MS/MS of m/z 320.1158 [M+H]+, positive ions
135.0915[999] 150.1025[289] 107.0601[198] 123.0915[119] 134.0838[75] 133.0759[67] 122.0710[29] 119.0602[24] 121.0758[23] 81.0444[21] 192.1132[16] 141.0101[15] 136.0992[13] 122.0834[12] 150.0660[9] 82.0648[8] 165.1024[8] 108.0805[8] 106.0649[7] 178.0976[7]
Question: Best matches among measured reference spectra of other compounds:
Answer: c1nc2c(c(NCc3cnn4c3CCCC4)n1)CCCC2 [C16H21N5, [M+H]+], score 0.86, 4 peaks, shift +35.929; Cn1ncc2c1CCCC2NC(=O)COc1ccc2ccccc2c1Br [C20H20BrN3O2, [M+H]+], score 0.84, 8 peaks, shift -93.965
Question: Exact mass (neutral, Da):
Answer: 319.1088
Question: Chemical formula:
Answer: C16H18ClN3O2
Question: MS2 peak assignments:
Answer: 150.1025 C8H12N3+; 135.0915 C8H11N2+; 134.0838 C8H10N2+; 123.0915 C7H11N2+; 107.0601 C6H7N2+
Question: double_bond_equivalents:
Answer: 9
Question: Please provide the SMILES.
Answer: O=C(COc1ccc(Cl)cc1)NCc1cnn2c1CCCC2
Question: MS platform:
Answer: Orbitrap ID-X
Question: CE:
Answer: NCE 60%
